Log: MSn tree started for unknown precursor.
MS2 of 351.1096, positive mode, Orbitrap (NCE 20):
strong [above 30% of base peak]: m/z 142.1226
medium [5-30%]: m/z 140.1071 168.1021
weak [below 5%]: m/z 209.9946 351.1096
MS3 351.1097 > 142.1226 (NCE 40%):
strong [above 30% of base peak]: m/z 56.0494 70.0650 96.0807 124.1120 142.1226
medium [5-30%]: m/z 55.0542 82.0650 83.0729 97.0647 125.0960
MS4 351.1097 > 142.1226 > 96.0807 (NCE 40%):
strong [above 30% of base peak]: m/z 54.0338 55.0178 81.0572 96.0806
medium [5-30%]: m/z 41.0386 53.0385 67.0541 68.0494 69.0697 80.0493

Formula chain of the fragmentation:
C13H18F3N4O2S+ -(C5H2F3N3OS)-> C8H16NO+ -(C2H6O)-> C6H10N+
Question: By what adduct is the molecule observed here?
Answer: [M+H]+
Question: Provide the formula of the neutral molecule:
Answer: C13H17F3N4O2S
Question: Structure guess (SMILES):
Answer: C1CCOC1C1CCCN1C(=O)Nc1nnc(CC(F)(F)F)s1
